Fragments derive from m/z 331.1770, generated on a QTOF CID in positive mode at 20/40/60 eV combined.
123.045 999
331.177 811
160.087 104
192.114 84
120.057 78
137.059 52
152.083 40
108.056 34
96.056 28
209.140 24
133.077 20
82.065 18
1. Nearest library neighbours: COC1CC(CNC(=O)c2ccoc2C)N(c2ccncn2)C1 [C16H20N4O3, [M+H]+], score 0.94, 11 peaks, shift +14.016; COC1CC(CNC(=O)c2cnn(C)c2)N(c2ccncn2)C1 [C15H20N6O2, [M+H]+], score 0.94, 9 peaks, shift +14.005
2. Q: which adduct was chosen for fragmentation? [M+H]+
3. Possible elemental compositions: C17H22N4O3 (+1.6 ppm), C14H23FN4O4 (-1.8 ppm), C13H28ClFN2O4 (-7.4 ppm), C10H27N4O6P (+8.8 ppm); 39 CHNOPSFCl formulas within 10 ppm
4. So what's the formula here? C17H22N4O3
5. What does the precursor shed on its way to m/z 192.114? C7H9NO2
6. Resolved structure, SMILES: COC1CC(CNC(=O)c2c(C)coc2C)N(c2ccncn2)C1
